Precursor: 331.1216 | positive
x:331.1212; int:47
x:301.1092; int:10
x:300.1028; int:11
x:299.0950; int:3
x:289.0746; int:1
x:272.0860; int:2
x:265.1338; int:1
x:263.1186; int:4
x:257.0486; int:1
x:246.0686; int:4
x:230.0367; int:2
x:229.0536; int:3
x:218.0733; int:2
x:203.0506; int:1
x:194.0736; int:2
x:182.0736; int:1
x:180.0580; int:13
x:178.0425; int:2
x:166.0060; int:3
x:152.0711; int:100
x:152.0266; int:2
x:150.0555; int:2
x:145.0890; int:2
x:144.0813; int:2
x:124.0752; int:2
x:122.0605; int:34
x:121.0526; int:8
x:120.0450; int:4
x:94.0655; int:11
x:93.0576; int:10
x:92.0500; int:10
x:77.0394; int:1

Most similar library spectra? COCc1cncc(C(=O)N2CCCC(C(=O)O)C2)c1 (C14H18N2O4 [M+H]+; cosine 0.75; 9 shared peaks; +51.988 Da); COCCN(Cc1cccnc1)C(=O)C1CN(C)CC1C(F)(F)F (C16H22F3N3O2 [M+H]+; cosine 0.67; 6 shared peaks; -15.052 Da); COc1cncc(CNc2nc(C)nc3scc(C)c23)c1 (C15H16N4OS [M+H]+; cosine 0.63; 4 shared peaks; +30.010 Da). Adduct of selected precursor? [M+H]+. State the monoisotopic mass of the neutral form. 330.1135. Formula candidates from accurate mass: C15H22O6S (+1.9 ppm), C18H19ClN2O2 (+2.5 ppm), C11H21F3N4S2 (-5.0 ppm), C9H12F2N10O2 (+9.2 ppm), C11H24ClN2O5P (+9.7 ppm); 69 CHNOPSFCl formulas within 10 ppm. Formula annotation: C18H19ClN2O2. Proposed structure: COCc1cncc(C(=O)N2CCCCc3cc(Cl)ccc32)c1. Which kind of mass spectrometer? Bruker timsTOF Pro 2. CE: 40 eV.
